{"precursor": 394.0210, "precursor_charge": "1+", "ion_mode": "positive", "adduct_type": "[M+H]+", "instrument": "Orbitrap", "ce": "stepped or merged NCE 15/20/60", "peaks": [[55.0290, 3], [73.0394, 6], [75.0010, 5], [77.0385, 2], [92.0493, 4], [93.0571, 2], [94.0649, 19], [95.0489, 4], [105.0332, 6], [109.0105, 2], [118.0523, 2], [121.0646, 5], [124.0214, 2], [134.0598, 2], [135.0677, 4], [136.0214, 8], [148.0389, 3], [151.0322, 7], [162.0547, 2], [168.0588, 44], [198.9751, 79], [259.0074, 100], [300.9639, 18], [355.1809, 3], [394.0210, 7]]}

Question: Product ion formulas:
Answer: 300.9639 C10H10BrN2O2S+, 259.0074 C9H12BrN2O2+, 198.9751 C8H8BrO+, 168.0588 C7H10N3S+, 151.0322 C7H7N2S+, 136.0214 C7H6NS+, 105.0332 C7H5O+, 94.0649 C6H8N+
Question: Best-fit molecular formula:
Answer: C16H16BrN3O2S
Question: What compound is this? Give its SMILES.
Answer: COc1ccc(CC(=O)NNC(=S)Nc2ccccc2)cc1Br
